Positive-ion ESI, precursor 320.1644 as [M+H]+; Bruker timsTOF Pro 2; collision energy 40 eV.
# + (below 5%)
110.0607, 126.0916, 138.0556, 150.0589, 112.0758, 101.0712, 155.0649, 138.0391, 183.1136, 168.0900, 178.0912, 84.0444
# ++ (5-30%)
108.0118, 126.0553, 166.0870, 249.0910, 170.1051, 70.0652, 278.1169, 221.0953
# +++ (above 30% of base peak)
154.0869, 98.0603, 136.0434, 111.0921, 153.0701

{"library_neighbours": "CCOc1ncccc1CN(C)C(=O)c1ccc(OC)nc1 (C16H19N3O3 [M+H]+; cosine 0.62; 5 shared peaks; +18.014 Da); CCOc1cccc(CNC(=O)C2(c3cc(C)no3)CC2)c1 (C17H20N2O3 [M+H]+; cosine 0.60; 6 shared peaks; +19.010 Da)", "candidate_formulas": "C13H25N3O4S (+1.7 ppm), C18H22FNO3 (-3.9 ppm), C11H22FN7OS (-6.1 ppm), C13H26ClN5S (-8.2 ppm); 30 CHNOPSFCl formulas within 10 ppm", "formula": "C13H25N3O4S", "precursor_ion": "C13H26N3O4S+", "fragments": "154.0869 C8H12NO2+; 136.0434 C4H10NO2S+; 111.0921 C6H11N2+; 108.0118 C2H6NO2S+; 98.0603 C5H8NO+", "smiles": "CC(C)N(CCCNC(=O)C1CCC(=O)NC1)S(C)(=O)=O"}
